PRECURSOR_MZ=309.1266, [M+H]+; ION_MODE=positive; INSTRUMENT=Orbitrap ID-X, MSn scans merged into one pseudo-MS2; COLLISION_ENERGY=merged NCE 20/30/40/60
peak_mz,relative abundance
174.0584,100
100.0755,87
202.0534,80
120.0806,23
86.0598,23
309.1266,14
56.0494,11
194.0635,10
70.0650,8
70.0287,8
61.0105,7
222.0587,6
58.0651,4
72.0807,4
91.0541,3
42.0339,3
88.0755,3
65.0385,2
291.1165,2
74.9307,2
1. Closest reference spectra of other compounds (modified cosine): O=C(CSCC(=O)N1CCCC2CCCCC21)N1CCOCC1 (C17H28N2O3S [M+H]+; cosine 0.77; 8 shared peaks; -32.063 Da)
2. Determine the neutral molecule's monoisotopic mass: 308.1195
3. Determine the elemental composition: C15H20N2O3S
4. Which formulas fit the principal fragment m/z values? 202.0534 C8H12NO3S+; 174.0584 C7H12NO2S+; 120.0806 C8H10N+; 100.0755 C5H10NO+; 86.0598 C4H8NO+
5. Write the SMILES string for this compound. Cc1ccc(NC(=O)CSCC(=O)N2CCOCC2)cc1
